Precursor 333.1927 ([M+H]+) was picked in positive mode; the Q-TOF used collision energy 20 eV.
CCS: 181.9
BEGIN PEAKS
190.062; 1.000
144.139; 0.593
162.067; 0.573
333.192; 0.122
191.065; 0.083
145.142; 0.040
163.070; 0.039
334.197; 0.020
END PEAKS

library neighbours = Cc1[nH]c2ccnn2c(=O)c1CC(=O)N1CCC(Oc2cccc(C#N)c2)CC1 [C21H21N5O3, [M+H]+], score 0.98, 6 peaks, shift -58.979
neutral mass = 332.1848
formula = C17H24N4O3
precursor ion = C17H25N4O3+
smiles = Cc1[nH]c2ccnn2c(=O)c1CC(=O)N1CCOCC1CC(C)C
name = 5-methyl-6-{2-[3-(2-methylpropyl)morpholin-4-yl]-2-oxoethyl}-4H,7H-pyrazolo[1,5-a]pyrimidin-7-one
